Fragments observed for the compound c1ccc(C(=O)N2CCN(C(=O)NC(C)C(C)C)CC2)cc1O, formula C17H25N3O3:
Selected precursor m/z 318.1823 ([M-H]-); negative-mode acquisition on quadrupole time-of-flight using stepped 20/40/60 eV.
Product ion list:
93.0336 18 C6H5O-
136.0388 8 C7H6NO2-
146.0628 8
162.0534 13
203.0871 7
205.0970 100 C11H13N2O2-
318.1813 36 C17H24N3O3-
